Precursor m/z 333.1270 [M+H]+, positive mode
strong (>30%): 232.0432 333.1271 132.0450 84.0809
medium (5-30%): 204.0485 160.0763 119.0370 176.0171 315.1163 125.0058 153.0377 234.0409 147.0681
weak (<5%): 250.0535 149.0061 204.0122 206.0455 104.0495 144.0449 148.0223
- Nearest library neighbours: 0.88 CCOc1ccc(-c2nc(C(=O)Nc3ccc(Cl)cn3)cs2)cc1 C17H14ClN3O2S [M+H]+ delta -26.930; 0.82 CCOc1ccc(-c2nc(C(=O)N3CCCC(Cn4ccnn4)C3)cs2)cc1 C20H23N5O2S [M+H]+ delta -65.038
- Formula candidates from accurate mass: C17H20N2O3S (+0.8 ppm), C14H27ClF2S2 (-4.1 ppm), C11H25ClN2O5S (+7.4 ppm); 71 CHNOPSFCl formulas within 10 ppm
- Neutral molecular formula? C17H20N2O3S
- Formula, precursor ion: C17H21N2O3S+
- Which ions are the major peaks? 315.1163 C17H19N2O2S+; 232.0432 C12H10NO2S+; 204.0485 C11H10NOS+; 176.0171 C9H6NOS+; 84.0809 C5H10N+
- So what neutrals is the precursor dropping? H2O (water) to 315.1163
- Structure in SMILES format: CCOc1ccc(-c2nc(C(=O)N3CCCC(O)C3)cs2)cc1
- What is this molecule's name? 1-[2-(4-ethoxyphenyl)-1,3-thiazole-4-carbonyl]piperidin-3-ol
- MS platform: Bruker timsTOF Pro 2
- Which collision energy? 20/40/60 eV combined
- CCS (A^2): 180.1
